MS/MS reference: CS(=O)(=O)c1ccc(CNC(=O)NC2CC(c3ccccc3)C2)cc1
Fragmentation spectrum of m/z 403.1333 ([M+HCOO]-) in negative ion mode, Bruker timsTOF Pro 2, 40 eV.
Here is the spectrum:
strong (>30%): 155.018 [C7H7O2S-] 210.024 [C9H8NO3S-]
medium (5-30%): 184.042 194.999 [C8H5NO3S-]
weak (<5%): 63.961 [O2S-] 78.986 [CH3O2S-] 139.995 [C6H4O2S-] 145.040 [C8H5N2O-] 357.130 [C19H21N2O3S-]
